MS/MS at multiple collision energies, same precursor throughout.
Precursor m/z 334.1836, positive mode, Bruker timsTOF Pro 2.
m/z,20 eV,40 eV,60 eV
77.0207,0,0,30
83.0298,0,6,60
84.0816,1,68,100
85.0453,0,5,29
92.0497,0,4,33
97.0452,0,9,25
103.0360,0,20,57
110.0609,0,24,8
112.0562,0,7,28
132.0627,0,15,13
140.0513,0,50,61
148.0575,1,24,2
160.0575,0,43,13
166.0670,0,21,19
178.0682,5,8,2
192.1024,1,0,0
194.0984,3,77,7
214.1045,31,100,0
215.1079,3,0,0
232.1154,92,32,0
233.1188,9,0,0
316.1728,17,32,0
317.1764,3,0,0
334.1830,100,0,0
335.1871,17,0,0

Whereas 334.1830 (C16H26F2NO4+) is the most intense fragment under gentle conditions, 84.0816 (C5H10N+) prevails under harsh ones.
Ionization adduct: [M+H]+. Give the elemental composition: C16H25F2NO4. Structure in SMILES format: O=C(N1CCC(OCC2CCOC2)CC1)C(F)(F)C1(O)CCC1.
